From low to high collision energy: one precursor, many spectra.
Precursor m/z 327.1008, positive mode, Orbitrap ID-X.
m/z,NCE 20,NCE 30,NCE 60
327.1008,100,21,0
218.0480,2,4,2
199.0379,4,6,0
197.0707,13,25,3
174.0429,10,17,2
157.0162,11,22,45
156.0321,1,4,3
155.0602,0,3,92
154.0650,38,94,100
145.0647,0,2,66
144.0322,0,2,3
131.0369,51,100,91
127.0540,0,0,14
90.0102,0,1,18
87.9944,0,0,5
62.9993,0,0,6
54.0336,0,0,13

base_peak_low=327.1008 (C17H16ClN4O+); base_peak_high=154.0650 (C11H8N+)
1. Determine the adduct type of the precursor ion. [M+H]+
2. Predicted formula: C17H15ClN4O
3. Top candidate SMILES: c1(C(=O)NN=Cc2cccc3ccccc23)c(Cl)c(C)nn1C
